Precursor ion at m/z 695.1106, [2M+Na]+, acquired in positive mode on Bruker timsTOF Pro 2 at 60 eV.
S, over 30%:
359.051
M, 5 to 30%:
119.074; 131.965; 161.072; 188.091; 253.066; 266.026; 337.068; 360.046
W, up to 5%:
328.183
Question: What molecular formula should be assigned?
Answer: C15H16N2O3S2
Question: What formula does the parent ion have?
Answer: C30H32N4NaO6S4+
Question: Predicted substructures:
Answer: lactam; sulfonamide; benzene ring; thiophene
Question: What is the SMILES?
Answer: Cc1ccc(N2CCC(NS(=O)(=O)c3cccs3)C2=O)cc1
